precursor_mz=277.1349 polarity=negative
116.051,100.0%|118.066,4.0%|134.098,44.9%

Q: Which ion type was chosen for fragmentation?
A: [M-H]-
Q: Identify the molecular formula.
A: C18H18N2O
Q: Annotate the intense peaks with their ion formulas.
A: 134.098 C9H12N-, 118.066 C8H8N-, 116.051 C8H6N-
Q: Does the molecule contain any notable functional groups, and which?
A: amide, benzene ring, indole
Q: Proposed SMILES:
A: CC(C)c1ccc(NC(=O)c2c[nH]c3ccccc23)cc1
Q: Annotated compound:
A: N-[4-(propan-2-yl)phenyl]-1H-indole-3-carboxamide
Q: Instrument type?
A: Bruker timsTOF Pro 2
Q: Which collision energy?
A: 40 eV
Q: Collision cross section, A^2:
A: 174.7
